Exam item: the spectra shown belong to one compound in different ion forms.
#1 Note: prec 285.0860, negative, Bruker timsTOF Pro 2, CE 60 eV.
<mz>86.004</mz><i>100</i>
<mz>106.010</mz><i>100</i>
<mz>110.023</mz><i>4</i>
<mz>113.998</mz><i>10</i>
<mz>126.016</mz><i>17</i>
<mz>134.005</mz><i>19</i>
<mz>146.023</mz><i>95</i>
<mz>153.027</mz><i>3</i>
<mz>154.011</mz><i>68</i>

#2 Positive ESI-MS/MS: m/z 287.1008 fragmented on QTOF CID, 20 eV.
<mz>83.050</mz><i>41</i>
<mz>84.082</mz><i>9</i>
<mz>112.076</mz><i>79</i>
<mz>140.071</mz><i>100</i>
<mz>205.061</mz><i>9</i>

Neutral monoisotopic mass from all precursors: 286.0933 from 285.0860 as [M-H]-; 286.0935 from 287.1008 as [M+H]+.
formula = C13H13F3N2O2
fragments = from the [M+H]+ precursor, 140.071 C7H10NO2+; 112.076 C6H10NO+; 84.082 C5H10N+; 83.050 C5H7O+
smiles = O=C(CNC(=O)C1CCC1)Nc1ccc(F)c(F)c1F
